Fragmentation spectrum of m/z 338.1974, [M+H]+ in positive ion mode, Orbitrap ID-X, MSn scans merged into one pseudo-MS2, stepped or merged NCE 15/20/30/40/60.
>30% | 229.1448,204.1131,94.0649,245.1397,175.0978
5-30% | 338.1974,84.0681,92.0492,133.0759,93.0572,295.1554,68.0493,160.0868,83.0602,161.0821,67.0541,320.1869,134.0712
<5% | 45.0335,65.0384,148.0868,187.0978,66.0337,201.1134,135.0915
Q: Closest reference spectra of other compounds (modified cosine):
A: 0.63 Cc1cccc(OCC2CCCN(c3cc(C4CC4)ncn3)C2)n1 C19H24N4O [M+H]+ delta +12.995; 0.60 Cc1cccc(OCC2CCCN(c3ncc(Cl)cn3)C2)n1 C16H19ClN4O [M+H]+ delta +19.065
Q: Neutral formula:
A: C19H23N5O
Q: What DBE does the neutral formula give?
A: 11
Q: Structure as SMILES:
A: Cc1cc(C(=O)N2CCN(Cc3cccnc3)CC2)nc(C2CC2)n1
